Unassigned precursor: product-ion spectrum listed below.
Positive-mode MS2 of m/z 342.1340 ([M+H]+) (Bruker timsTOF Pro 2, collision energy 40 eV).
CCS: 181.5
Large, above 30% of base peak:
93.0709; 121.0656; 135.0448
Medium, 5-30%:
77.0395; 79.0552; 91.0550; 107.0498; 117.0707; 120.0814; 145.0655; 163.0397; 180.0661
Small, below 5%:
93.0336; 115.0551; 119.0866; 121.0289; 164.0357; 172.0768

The [M+H]+ assignment implies a neutral mass of 342.1340 - 1.0073 = 341.1267 Da.
61 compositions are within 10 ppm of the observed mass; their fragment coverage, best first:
C12H19N7O3S -0.8 ppm, 100%
C19H19NO5 +1.2 ppm, 100%
C16H20FNO6 -2.2 ppm, 100%
C14H20ClN5O3 +3.7 ppm, 100%
C13H20N5O4P +4.2 ppm, 100%
Fragment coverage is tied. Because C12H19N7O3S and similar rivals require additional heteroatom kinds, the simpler C19H19NO5 is chosen (+1.2 ppm; RDBE 11).
The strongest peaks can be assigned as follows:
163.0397 C9H7O3+, loss of C10H13NO2
145.0655 C10H9O+, loss of C9H11NO4
135.0448 C8H7O2+, loss of C11H13NO3
121.0656 C8H9O+, loss of C11H11NO4
117.0707 C9H9+, loss of C10H11NO5
107.0498 C7H7O+, loss of C12H13NO4
93.0709 C7H9+, loss of C12H11NO5
91.0550 C7H7+, loss of C12H13NO5; benzyl/tropylium
77.0395 C6H5+, loss of C13H15NO5; phenyl
Which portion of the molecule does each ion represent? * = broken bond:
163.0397 *C(=O)C1COc2ccccc2O1
145.0655 *C(=O)CC(*)c1cccc(C)c1
135.0448 *C1COc2ccccc2O1
117.0707 *CC(*)c1cccc(C)c1
Answer: 3-[(2,3-dihydro-1,4-benzodioxin-2-yl)formamido]-3-(3-methylphenyl)propanoic acid; C19H19NO5; Cc1cccc(C(CC(=O)O)NC(=O)C2COc3ccccc3O2)c1
